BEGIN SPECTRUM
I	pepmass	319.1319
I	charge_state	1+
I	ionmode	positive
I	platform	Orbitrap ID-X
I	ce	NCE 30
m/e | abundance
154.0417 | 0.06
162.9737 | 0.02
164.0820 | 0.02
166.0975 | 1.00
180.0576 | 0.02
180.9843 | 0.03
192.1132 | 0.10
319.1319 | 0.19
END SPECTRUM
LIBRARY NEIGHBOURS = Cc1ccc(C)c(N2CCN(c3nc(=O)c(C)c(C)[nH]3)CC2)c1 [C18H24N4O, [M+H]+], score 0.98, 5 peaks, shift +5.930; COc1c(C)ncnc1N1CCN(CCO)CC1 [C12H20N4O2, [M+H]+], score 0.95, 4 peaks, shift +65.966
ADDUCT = [M+H]+
FORMULA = C16H19ClN4O
SMILES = CCc1cc(=O)nc(N2CCN(c3ccccc3Cl)CC2)[nH]1
